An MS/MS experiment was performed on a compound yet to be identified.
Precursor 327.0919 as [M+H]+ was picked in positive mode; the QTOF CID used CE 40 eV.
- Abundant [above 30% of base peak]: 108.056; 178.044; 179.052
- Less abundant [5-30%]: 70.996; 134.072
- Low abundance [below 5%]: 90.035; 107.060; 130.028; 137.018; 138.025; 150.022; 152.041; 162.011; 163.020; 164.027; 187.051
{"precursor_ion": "C16H15N4O2S+", "fragments": "178.044 C8H8N3S+, 162.011 C7H4N3S+, 90.035 C6H4N+", "formula": "C16H14N4O2S", "rdbe": "12", "smiles": "COc1cc(C#N)ccc1OCc1csc(-c2cnn(C)c2)n1", "name": "3-methoxy-4-{[2-(1-methyl-1H-pyrazol-4-yl)-1,3-thiazol-4-yl]methoxy}benzonitrile"}
